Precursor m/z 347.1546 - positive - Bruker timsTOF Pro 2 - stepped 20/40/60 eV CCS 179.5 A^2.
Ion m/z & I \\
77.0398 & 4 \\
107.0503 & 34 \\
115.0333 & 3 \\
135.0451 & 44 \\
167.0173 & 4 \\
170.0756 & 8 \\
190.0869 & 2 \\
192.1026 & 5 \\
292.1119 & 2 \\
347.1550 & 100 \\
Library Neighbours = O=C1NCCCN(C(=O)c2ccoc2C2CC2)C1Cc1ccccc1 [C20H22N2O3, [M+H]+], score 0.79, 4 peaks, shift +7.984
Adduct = [M+H]+
Neutral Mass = 346.1463
Formula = C17H22N4O2S
Diagnostic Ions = 77.0398 = phenyl
Smiles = CCc1nsc(N2CCCN(Cc3ccc(C(=O)O)cc3)CC2)n1
Name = 4-{[4-(3-ethyl-1,2,4-thiadiazol-5-yl)-1,4-diazepan-1-yl]methyl}benzoic acid
